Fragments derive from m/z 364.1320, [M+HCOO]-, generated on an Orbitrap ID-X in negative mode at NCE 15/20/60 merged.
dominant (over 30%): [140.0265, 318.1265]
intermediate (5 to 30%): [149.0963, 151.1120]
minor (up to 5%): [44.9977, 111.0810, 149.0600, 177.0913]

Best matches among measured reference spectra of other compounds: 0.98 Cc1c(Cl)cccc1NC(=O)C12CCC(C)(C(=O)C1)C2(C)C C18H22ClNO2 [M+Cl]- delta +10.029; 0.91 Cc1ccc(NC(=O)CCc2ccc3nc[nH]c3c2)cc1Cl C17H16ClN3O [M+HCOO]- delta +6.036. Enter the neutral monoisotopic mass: 319.1339. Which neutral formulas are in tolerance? C9H18FN9OS (-0.3 ppm), C18H22ClNO2 (-0.3 ppm), C15H23ClFNO3 (-3.9 ppm); 20 CHNOPSFCl formulas within 5 ppm. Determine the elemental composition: C18H22ClNO2. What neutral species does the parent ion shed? CH2O2 (formic acid from the adduct) to 318.1265. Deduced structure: Cc1ccc(NC(=O)C23CCC(C)(C(=O)C2)C3(C)C)cc1Cl.
